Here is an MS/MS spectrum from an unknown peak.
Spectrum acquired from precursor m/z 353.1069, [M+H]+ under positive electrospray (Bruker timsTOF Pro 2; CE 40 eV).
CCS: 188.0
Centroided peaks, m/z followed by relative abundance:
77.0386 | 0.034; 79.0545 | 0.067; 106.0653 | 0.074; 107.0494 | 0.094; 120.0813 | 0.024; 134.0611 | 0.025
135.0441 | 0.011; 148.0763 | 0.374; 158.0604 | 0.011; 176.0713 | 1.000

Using [M+H]+, the arithmetic 353.1069 - 1.0073 gives 352.0996 Da for M.
Elemental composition C18H16N4O2S (+0.6 ppm, RDBE 13), picked from 111 formulas within 10 ppm.
Sub-formulas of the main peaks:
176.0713 C10H10NO2+, loss of C8H7N3S
148.0763 C9H10NO+, loss of C9H7N3OS
106.0653 C7H8N+, loss of C11H9N3O2S
79.0545 C6H7+, loss of C12H10N4O2S
77.0386 C6H5+, loss of C12H12N4O2S; phenyl
Putative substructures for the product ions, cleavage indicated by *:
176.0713 *C(=O)c1ccc(C)c(NC(C)=O)c1
148.0763 *c1ccc(C)c(NC(C)=O)c1
106.0653 *Nc1cc(*)ccc1C
79.0545 *c1ccccc1
Pretty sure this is CC(=O)Nc1cc(C(=O)Nc2nc(-c3ccccc3)ns2)ccc1C - formula checks out as C18H16N4O2S.
